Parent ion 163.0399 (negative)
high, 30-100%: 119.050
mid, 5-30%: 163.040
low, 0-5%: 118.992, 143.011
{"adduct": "[M-H]-", "neutral_mass": "164.0473", "candidate_formulas": "C7H10F2S (+0.3 ppm), C9H8O3 (-1.0 ppm), C4H9ClN4O (+4.2 ppm)", "formula": "C9H8O3", "groups": "carboxylic acid; benzene ring", "smiles": "C1c2ccccc2OC1C(=O)O", "instrument": "Orbitrap ID-X", "collision_energy": "NCE 20"}
